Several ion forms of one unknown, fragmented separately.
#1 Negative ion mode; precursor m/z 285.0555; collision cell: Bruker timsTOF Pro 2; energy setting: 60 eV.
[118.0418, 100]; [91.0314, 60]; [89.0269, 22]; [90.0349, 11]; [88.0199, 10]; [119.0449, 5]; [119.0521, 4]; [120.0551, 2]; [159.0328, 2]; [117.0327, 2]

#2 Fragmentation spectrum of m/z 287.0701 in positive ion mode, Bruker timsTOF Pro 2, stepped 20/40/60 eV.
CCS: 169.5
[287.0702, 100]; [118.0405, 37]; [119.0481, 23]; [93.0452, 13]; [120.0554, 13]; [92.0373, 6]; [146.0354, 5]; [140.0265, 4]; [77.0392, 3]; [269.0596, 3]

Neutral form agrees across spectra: 286.0628 from 285.0555 as [M-H]-; 286.0628 from 287.0701 as [M+H]+.
1. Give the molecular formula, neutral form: C14H11ClN4O
2. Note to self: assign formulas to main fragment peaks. from the [M+H]+ precursor, 146.0354 C7H4N3O+; 140.0265 C7H7ClN+; 120.0554 C6H6N3+; 119.0481 C8H7O+; 118.0405 C6H4N3+
3. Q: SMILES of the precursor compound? Cc1ccc(NC(=O)c2ccc3nncn3c2)cc1Cl
